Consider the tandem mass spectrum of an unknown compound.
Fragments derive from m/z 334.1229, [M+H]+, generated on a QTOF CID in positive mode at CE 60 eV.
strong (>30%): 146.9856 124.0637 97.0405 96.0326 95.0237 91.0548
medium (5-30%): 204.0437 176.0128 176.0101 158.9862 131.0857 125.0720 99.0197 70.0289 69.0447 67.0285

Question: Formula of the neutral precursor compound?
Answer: C16H19N3O3S
Question: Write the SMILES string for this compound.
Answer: O=S(=O)(NC1CCCc2ccccc21)c1cnn2c1OCCC2
